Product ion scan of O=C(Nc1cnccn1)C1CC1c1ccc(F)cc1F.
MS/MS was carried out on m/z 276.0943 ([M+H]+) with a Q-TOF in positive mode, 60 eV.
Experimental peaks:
191.0411 23
180.0388 37
163.0359 359 C10H5F2+
153.0512 69 C9H7F2+
151.0358 311 C9H5F2+
143.0297 361 C10H4F+
133.0454 783
127.0360 999 C7H5F2+
123.0235 116
107.0295 82 C7H4F+
101.0202 64
96.0560 563 C4H6N3+
83.0298 31
79.0296 144 C4H3N2+
69.0451 148
Collision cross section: 167.9
